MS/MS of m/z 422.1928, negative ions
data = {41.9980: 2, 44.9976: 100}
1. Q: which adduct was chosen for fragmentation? [M+HCOO]-
2. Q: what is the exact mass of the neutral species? 377.1951
3. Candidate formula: C19H27N3O5
4. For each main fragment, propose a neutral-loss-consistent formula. 44.9976 CHO2-
5. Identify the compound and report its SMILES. CCOC(=O)CCNC(=O)NCC1CC(=O)N(c2ccc(OCC)cc2)C1
6. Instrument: Orbitrap ID-X
7. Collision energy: 60% (normalized)
